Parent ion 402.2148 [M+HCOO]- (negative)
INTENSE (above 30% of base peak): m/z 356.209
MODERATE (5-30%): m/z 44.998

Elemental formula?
C19H27N5O2
Identify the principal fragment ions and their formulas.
356.209 C19H26N5O2-
Structural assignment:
O=C(CCc1n[nH]c2c1CCCC2)NC1CC(Cn2cccn2)CC1O
Instrument:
Orbitrap ID-X
Energy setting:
20% (normalized)
